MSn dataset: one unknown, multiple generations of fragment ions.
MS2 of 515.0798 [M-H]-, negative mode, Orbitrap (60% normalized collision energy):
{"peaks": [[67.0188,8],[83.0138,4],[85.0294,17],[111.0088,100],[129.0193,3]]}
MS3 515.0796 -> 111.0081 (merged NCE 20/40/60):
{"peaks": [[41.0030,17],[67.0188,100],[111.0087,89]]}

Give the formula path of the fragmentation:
C20H22BCl2N2O9- -(C15H19BCl2N2O6)-> C5H3O3-
{"formula": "C20H23BCl2N2O9", "class": "Benzoic acids and derivatives", "name": "Ixazomib", "smiles": "CC(C)CC(NC(=O)CNC(=O)c1cc(Cl)ccc1Cl)B1OC(=O)C(CC(=O)O)(CC(=O)O)O1"}
